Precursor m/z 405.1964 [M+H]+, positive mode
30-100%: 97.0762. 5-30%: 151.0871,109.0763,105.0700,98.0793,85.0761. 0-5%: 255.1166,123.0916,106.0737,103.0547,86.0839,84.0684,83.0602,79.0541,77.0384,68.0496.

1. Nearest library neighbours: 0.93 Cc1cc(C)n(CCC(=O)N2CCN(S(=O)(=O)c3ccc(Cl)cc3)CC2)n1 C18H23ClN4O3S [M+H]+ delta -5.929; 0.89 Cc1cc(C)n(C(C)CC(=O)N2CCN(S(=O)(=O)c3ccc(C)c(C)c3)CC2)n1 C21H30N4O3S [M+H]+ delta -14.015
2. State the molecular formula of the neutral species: C20H28N4O3S
3. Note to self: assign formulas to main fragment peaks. 109.0763 C6H9N2+; 105.0700 C8H9+; 97.0762 C5H9N2+
4. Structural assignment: N1(S(=O)(=O)c2cc(C)ccc2C)CCN(C(=O)CCn2nc(C)cc2C)CC1
5. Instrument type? Bruker timsTOF Pro 2
6. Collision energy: 60 eV
7. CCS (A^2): 189.9
